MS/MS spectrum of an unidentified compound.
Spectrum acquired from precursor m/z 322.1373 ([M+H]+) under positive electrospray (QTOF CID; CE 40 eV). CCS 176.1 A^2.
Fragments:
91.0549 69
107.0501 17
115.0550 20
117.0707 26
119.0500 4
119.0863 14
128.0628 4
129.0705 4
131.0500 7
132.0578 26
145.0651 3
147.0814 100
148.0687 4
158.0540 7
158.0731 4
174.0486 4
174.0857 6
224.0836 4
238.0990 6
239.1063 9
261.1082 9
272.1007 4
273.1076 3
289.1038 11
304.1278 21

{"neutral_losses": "H2O (water) to 304.1278", "formula": "C16H17F2N3O2", "smiles": "COc1cccc(C2(C(=O)Nc3ccn(CC(F)F)n3)CC2)c1"}
